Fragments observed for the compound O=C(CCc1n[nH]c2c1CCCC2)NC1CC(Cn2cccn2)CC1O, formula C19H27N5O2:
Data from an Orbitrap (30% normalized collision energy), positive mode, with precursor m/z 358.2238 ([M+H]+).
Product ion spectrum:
tall (>30%): 177.102 [C10H13N2O+] | medium (5-30%): 182.129 [C9H16N3O+]; 164.118 [C9H14N3+]; 147.092 [C9H11N2+]; 114.091 [C6H12NO+]; 69.045 [C3H5N2+] | short (<5%): 358.224 [C19H28N5O2+]; 340.213 [C19H26N5O+]; 165.103 [C9H13N2O+]; 135.092 [C8H11N2+]; 79.054 [C6H7+]
